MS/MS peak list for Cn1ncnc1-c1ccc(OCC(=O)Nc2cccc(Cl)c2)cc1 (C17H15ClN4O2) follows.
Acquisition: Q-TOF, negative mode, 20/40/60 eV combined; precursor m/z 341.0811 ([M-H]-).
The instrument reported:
174.0673 100 C9H8N3O-
159.0438 57
283.0760 33 C15H12ClN4-
341.0819 23 C17H14ClN4O2-
131.0378 12
118.0303 10 C7H4NO-
126.9955 7
Collision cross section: 184.0
